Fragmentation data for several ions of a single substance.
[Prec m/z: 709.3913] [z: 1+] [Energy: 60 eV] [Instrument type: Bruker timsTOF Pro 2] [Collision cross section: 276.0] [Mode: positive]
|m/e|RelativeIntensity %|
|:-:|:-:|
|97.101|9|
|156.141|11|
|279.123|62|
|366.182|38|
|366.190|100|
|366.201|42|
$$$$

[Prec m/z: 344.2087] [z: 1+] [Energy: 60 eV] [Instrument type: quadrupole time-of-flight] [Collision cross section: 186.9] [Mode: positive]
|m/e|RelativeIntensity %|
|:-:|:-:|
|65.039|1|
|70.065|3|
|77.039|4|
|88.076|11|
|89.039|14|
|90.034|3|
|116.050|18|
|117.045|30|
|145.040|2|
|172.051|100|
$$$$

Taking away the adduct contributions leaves 343.2010 from 709.3913 as [2M+Na]+, 343.2014 from 344.2087 as [M+H]+.
Which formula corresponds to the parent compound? C18H25N5O2
Top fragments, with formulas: from the [M+H]+ precursor, 172.051 C9H6N3O+; 88.076 C4H10NO+; 77.039 C6H5+
Structure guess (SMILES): CCC(C)(CNC(=O)c1cnn(-c2ccccc2)n1)N1CCOCC1
